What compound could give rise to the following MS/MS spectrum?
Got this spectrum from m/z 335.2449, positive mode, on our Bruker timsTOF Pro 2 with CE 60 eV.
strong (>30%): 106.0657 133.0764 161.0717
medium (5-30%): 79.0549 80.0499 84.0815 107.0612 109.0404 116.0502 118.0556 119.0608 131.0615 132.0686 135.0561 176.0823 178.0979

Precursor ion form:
[M+H]+
Formula:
C18H30N4O2
What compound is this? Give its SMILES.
CCOC1CC(CN2CCCCC2c2[nH]ncc2C(=O)N(C)C)C1
